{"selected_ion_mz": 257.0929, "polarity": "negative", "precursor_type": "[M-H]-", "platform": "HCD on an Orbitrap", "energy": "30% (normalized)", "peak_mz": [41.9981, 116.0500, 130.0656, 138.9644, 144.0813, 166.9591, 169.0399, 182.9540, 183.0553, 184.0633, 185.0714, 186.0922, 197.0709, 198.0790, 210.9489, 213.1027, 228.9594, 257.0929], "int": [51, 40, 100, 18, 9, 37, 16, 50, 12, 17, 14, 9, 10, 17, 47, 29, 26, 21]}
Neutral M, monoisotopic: 258.1004. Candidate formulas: C14H14N2O3 (-1.0 ppm), C10H18F3O2P (+2.0 ppm), C6H16ClFN6O2 (-2.1 ppm), C8H15N6O2P (+3.0 ppm), C7H20ClN4O2P (-4.1 ppm); 13 CHNOPSFCl formulas within 5 ppm. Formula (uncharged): C14H14N2O3. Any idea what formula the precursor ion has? C14H13N2O3-. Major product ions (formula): 213.1027 C13H13N2O-; 184.0633 C11H8N2O-; 130.0656 C9H8N-; 116.0500 C8H6N-; 41.9981 CNO-.
